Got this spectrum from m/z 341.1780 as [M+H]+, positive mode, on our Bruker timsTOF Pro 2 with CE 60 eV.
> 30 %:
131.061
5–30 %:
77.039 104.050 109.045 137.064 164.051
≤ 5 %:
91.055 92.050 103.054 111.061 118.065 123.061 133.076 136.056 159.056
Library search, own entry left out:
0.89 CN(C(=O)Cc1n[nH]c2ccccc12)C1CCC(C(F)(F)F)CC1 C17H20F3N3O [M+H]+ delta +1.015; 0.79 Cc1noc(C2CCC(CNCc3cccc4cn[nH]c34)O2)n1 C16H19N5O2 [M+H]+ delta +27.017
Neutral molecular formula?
C19H21FN4O
Diagnostic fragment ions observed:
109.045 = fluorobenzyl
SMILES:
N(C)(C)Cc1ccc(CNC(=O)Cc2n[nH]c3ccccc23)cc1F
